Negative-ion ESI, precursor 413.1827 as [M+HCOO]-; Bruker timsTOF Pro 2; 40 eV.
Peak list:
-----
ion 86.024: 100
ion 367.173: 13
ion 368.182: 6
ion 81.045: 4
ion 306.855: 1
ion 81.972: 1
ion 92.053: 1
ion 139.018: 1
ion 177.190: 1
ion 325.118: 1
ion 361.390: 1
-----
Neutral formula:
C20H24N4O3
Connectivity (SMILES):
C1(=O)OCCN1Cc1ccc(NC(=O)c2cnn(C3CCCC3)c2C)cc1
Identify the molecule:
1-cyclopentyl-5-methyl-N-{4-[(2-oxo-1,3-oxazolidin-3-yl)methyl]phenyl}-1H-pyrazole-4-carboxamide
